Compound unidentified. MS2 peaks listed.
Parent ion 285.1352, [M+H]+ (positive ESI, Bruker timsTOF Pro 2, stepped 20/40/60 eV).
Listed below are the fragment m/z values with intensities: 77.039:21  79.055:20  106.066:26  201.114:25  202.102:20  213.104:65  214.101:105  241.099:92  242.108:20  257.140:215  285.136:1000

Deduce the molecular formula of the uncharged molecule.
C15H16N4O2
What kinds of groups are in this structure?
lactam, aniline nitrogen, benzene ring, pyrimidine
In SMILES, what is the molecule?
CCc1cc(Nc2ccc3c(c2)NC(=O)C(C)O3)ncn1
Common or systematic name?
6-[(6-ethylpyrimidin-4-yl)amino]-2-methyl-3,4-dihydro-2H-1,4-benzoxazin-3-one
